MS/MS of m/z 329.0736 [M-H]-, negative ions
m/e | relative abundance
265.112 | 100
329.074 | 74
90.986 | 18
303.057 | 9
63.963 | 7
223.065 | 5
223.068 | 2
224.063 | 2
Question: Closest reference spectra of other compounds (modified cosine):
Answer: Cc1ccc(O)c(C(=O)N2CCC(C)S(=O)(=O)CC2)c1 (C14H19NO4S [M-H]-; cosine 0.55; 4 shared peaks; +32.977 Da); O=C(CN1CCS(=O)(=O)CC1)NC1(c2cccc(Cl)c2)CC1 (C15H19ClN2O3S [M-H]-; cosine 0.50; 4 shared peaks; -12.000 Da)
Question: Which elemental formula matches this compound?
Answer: C14H19ClN2O3S
Question: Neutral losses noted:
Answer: C2H2 (acetylene) to 303.057; O2S (sulfur dioxide) to 265.112
Question: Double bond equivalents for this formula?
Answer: 6
Question: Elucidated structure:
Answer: O=C(CN1CCCS(=O)(=O)CC1)NCc1ccc(Cl)cc1
Question: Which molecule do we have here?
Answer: N-[(4-chlorophenyl)methyl]-2-(1,1-dioxo-1lambda6,4-thiazepan-4-yl)acetamide
Question: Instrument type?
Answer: Bruker timsTOF Pro 2
Question: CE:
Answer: 20 eV
Question: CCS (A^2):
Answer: 176.5
